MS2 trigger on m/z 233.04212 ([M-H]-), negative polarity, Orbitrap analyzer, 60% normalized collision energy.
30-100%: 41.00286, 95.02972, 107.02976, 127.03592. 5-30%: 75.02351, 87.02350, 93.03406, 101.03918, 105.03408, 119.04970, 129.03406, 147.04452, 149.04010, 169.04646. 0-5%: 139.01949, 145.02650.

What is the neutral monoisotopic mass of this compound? 234.0504. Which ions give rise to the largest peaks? 127.03592 C7H5F2-; 107.02976 C7H4F-; 41.00286 C2HO-. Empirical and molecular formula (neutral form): C10H9F3O3. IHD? 5. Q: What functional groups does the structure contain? carboxylic acid; alcohol; benzene ring; trifluoromethyl. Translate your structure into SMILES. C(F)(F)(F)c1cccc(C(C)(O)C(=O)O)c1.
